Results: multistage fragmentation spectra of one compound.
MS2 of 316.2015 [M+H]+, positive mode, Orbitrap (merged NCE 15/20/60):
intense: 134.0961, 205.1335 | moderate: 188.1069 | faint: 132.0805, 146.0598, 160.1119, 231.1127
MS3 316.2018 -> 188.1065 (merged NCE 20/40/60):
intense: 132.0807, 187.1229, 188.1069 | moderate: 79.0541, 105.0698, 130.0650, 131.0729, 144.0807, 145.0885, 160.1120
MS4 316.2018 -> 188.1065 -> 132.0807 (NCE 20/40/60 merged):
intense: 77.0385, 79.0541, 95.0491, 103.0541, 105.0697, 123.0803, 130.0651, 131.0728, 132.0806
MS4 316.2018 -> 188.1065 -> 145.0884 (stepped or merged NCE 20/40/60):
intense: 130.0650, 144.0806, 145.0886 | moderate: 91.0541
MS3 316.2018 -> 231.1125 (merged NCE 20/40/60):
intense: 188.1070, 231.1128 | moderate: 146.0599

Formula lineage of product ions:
C18H26N3O2+ -(C6H12N2O)-> C12H14NO+ -(C3H4O)-> C9H10N+
C18H26N3O2+ -(C6H12N2O)-> C12H14NO+ -(C2H3O)-> C10H11N+
C18H26N3O2+ -(C5H11N)-> C13H15N2O2+
What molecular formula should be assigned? C18H25N3O2
Q: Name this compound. 1-CYCLOPENTYL-3-[1-(3,4-DIMETHYLPHENYL)-2-OXOPYRROLIDIN-3-YL]UREA
What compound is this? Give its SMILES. Cc1ccc(N2CCC(NC(=O)NC3CCCC3)C2=O)cc1C
